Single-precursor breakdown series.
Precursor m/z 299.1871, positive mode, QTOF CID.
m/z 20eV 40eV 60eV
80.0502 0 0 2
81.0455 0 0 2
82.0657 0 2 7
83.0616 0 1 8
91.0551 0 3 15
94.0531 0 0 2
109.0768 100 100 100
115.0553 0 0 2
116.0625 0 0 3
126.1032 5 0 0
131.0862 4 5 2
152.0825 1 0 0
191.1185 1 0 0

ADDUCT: [M+H]+
FORMULA: C17H22N4O
SMILES: CC(NC(=O)NCC1CC1c1ccccc1)c1ccn(C)n1
